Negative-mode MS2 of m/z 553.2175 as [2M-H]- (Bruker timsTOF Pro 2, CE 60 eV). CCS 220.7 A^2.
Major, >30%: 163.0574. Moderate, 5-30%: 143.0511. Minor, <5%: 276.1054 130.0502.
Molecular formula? C12H17F2NO4. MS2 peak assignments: 163.0574 C7H9F2O2-. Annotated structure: O=C(O)C1COCCN1C(=O)C1CCC(F)(F)CC1. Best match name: 4-(4,4-difluorocyclohexanecarbonyl)morpholine-3-carboxylic acid.
